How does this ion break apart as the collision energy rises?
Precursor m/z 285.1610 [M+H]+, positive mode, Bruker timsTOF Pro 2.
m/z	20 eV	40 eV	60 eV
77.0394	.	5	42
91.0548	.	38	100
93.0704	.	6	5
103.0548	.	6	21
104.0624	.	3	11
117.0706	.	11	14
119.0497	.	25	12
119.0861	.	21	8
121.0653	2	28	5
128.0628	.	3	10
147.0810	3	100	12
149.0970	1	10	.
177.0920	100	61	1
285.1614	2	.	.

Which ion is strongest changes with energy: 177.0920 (C11H13O2+) at the low end, 91.0548 (C7H7+) at the high end.
{"fragments": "177.0920 C11H13O2+, 149.0970 C10H13O+, 147.0810 C10H11O+, 128.0628 C10H8+, 121.0653 C8H9O+, 119.0861 C9H11+, 119.0497 C8H7O+, 117.0706 C9H9+", "formula": "C17H20N2O2", "smiles": "COc1cc2c(cc1CNCc1ccncc1)OC(C)C2"}
